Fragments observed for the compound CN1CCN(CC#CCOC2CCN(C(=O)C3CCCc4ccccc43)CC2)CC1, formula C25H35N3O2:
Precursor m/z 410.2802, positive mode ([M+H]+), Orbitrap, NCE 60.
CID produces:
Peak m/z	RA	ion
56.0492	78	C3H6N+
58.0649	98	C3H8N+
70.0648	332	C4H8N+
84.0804	324	C5H10N+
98.0835	59	C5H10N2+
109.0759	48	C6H9N2+
113.1070	293	C6H13N2+
131.0852	1000	C10H11+
135.0437	230	C8H7O2+
152.1067	162	C9H14NO+
169.1334	109	C9H17N2O+
252.2071	64	C14H26N3O+
